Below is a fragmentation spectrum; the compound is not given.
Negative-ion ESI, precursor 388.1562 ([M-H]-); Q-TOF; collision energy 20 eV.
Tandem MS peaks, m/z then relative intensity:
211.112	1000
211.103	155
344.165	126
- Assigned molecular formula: C24H23NO4
- Give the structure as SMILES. Cc1cccc(COc2cccc(CC(=O)Nc3cccc(CC(=O)O)c3)c2)c1
